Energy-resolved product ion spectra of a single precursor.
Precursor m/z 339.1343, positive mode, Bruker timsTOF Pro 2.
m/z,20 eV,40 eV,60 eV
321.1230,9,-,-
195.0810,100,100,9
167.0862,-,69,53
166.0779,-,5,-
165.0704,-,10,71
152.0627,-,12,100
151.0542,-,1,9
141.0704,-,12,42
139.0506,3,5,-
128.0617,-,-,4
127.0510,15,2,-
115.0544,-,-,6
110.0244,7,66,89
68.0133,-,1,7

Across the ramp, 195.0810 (C14H11O+) is the base peak at the low end and 152.0627 (C12H8+) at the high end.
ADDUCT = [M+H]+
FORMULA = C19H18N2O4
NAME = 3-[(5-methyl-1,3-oxazol-4-yl)formamido]-2-[(naphthalen-2-yl)methyl]propanoic acid
SMILES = c1c(CC(CNC(=O)c2ncoc2C)C(=O)O)ccc2ccccc12
